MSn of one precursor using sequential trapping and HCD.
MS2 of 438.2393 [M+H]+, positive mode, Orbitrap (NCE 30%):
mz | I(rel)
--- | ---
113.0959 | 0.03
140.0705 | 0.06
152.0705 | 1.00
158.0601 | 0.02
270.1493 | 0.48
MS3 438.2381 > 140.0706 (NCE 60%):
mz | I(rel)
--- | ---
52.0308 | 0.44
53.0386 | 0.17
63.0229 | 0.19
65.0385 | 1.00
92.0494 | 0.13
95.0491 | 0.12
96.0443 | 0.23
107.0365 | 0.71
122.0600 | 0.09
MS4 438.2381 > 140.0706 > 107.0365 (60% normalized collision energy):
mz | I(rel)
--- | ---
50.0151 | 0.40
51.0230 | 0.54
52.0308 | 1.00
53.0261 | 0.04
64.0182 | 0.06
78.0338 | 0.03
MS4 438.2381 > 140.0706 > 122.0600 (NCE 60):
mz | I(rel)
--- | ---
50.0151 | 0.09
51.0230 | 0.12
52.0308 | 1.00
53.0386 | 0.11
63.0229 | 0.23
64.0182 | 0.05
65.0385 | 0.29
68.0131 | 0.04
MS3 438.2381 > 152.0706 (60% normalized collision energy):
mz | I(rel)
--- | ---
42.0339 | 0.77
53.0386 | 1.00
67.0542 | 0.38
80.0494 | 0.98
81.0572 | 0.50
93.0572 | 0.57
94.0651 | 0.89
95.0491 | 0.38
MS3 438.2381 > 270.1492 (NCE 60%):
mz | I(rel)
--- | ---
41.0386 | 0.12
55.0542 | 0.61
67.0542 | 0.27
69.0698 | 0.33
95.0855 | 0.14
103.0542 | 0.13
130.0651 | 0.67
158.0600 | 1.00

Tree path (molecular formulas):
C25H32N3O4+ -(C18H22N2O2)-> C7H10NO2+ -(CH5O)-> C6H5NO+
C25H32N3O4+ -(C18H22N2O2)-> C7H10NO2+ -(H2O)-> C7H8NO+
C25H32N3O4+ -(C17H22N2O2)-> C8H10NO2+
C25H32N3O4+ -(C8H12N2O2)-> C17H20NO2+
Identify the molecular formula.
C25H31N3O4
SMILES:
C(NC(=O)c1c(C)n(C(C)C2CCOCC2)c2ccccc12)c1c(OC)cc(C)[nH]c1=O
